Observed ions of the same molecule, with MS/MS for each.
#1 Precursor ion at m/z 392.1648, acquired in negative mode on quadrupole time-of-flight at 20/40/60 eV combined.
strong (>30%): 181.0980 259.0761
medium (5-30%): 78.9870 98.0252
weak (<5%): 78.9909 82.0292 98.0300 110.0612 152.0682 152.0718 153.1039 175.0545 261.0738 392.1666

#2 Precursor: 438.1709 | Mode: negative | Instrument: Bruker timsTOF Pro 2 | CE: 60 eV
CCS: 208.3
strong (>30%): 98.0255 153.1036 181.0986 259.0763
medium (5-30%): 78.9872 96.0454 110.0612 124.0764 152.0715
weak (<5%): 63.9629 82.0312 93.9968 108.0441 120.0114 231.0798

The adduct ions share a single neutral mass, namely 393.1721 from 392.1648 as [M-H]-; 393.1727 from 438.1709 as [M+HCOO]-.
formula: C19H27N3O4S
fragments: from the [M+HCOO]- precursor, 181.0986 C9H13N2O2-; 153.1036 C8H13N2O-; 152.0715 C8H10NO2-; 98.0255 C4H4NO2-; 78.9872 CH3O2S-
smiles: Cc1cccc(N2CC(C(=O)NC3CCN(S(C)(=O)=O)CC3)CC2=O)c1C
